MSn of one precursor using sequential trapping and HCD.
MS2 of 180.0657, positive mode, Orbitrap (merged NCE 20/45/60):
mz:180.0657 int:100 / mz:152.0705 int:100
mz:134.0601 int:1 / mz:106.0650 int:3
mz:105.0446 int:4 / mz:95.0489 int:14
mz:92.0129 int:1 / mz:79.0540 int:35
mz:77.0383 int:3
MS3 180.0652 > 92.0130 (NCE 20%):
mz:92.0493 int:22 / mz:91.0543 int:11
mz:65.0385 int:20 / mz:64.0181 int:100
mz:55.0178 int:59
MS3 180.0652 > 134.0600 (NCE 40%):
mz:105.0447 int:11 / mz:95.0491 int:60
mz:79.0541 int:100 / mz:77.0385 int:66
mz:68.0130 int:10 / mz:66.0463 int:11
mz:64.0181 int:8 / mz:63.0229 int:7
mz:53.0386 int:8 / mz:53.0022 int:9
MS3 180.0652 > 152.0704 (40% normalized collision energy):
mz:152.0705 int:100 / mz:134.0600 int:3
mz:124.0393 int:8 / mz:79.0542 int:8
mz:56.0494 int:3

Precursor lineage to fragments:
C9H10NO3+ -(C4H8O2)-> C5H2NO+
C9H10NO3+ -(CH2O2)-> C8H8NO+
C9H10NO3+ -(CO)-> C8H10NO2+
ADDUCT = [M+H]+
FORMULA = C9H9NO3
SMILES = O=C(O)c1cc2c(cn1)OCCC2
